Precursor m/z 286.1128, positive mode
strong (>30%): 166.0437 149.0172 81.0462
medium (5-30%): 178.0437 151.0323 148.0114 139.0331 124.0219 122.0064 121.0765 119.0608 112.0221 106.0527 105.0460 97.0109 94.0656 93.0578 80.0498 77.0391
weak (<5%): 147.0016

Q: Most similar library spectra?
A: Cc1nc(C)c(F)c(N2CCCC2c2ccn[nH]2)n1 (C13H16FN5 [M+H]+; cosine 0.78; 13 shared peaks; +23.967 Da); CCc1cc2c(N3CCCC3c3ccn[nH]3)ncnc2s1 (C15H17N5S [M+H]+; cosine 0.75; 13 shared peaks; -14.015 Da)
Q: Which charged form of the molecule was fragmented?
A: [M+H]+
Q: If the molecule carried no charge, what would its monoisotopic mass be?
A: 285.1048
Q: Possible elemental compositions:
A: C11H16FN5OS (-1.5 ppm), C14H15N5S (+2.5 ppm), C10H23NO4S2 (-4.7 ppm), C16H13F2N3 (-7.8 ppm), C11H21F2NOS2 (+7.9 ppm); 26 CHNOPSFCl formulas within 10 ppm
Q: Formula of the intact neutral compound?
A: C14H15N5S
Q: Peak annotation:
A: 178.0437 C8H8N3S+, 166.0437 C7H8N3S+, 151.0323 C7H7N2S+, 149.0172 C7H5N2S+, 121.0765 C7H9N2+, 94.0656 C6H8N+, 81.0462 C4H5N2+, 80.0498 C5H6N+
Q: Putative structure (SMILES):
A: Cc1csc2ncnc(N3CCCC3c3ccn[nH]3)c12
Q: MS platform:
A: Bruker timsTOF Pro 2
Q: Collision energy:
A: 60 eV
